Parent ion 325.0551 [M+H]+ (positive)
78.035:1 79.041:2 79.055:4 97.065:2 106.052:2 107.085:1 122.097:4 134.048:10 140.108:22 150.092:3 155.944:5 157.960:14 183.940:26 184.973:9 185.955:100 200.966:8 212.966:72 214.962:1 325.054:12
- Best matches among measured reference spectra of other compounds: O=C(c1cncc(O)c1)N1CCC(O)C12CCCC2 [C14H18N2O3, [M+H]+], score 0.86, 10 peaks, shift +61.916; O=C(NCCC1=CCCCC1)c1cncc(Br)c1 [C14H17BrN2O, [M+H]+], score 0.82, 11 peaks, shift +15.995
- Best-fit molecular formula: C14H17BrN2O2
- Best-matching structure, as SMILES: O=C(c1cncc(Br)c1)N1CCC(O)C12CCCC2
- Identified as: 1-(5-bromopyridine-3-carbonyl)-1-azaspiro[4.4]nonan-4-ol
- Which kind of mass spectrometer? Bruker timsTOF Pro 2
- Collision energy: 40 eV
- Collision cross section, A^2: 171.8
